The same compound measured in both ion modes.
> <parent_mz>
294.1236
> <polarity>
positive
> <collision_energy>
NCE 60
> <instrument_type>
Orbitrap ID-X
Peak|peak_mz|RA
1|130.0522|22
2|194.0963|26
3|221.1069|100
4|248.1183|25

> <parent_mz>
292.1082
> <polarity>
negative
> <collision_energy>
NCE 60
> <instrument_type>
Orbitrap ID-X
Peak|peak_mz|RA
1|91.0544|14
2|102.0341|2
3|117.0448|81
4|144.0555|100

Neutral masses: 293.1163 from 294.1236 as [M+H]+; 293.1155 from 292.1082 as [M-H]-.
Formula: C17H15N3O2
Fragments: from the [M+H]+ precursor, 248.1183 C16H14N3+; 130.0522 C8H6N2+
Smiles: O=C(O)C(Cc1ccccc1)Nc1ncnc2ccccc12
